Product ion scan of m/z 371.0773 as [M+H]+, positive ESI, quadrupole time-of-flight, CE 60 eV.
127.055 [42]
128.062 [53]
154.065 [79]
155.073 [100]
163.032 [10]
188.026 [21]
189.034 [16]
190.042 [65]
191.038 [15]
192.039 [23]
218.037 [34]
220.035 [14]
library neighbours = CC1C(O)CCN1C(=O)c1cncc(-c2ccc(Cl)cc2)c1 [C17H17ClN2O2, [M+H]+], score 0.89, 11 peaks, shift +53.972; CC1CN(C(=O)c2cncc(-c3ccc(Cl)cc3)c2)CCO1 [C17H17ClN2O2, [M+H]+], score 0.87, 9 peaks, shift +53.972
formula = C17H14ClF3N2O2
fragments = 218.037 C12H9ClNO+; 190.042 C11H9ClN+; 188.026 C11H7ClN+; 154.065 C11H8N+
name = 1-[5-(4-chlorophenyl)pyridine-3-carbonyl]-3-(trifluoromethyl)pyrrolidin-3-ol
smiles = O=C(c1cncc(-c2ccc(Cl)cc2)c1)N1CCC(O)(C(F)(F)F)C1
